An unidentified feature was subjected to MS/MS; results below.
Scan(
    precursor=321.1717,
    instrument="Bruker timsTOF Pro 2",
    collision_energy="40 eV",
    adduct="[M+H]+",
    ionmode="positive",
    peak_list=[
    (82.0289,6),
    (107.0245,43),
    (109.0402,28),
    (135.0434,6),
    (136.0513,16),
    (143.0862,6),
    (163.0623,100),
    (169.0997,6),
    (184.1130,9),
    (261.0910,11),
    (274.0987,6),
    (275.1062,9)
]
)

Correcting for [M+H]+, the parent compound comes out at 321.1717 - 1.0073 = 320.1644 Da.
The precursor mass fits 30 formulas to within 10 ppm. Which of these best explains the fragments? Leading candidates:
C11H22ClFN8 +1.3 ppm, 72%
C16H21FN4O2 -1.3 ppm, 87%
C19H20N4O +2.2 ppm, 95%
C16H24N4OS -8.3 ppm, 87%
We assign C19H20N4O, which fits the MS/MS peaks best (+2.2 ppm; RDBE = 12).
Peak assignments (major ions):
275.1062 C17H13N3O+, loss of C2H8N
274.0987 C17H12N3O+, loss of C2H9N
261.0910 C16H11N3O+, loss of C3H10N
184.1130 C13H14N+, loss of C6H7N3O
163.0623 C7H7N4O+, loss of C12H14
143.0862 C11H11+, loss of C8H10N4O
136.0513 C6H6N3O+, loss of C13H15N
Everything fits CCc1ccc(C2=CCN(c3ncnc4onc(C)c34)CC2)cc1, a C19H20N4O molecule.
